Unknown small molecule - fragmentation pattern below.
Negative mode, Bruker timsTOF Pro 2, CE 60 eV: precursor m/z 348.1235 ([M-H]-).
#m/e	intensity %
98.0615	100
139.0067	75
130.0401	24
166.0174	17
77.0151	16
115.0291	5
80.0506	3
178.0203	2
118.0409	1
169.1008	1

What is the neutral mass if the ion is [M-H]-? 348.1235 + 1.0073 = 349.1308 Da.
Formula: C16H20ClN5O2, +0.6 ppm, RDBE 9 (one of 70 candidates at 10 ppm).
Peak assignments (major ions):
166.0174 C7H5ClN3-, loss of C9H14N2O2
130.0401 C7H4N3-, loss of C9H15ClN2O2
115.0291 C7H3N2-, loss of C9H16ClN3O2
98.0615 C5H8NO-, loss of C11H11ClN4O
80.0506 C5H6N-, loss of C11H13ClN4O2
The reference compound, O=C(CCNC(=O)C1CCC1)NCCc1cnc2c(Cl)cnn2c1, has the formula C16H20ClN5O2.
